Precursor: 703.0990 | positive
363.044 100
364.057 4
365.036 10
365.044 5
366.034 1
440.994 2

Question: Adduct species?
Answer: [2M+Na]+
Question: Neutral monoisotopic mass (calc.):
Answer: 340.0551
Question: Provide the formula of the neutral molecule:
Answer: C14H16N2O4S2
Question: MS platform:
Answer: Bruker timsTOF Pro 2
Question: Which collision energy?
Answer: 20 eV
Question: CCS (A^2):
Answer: 246.9
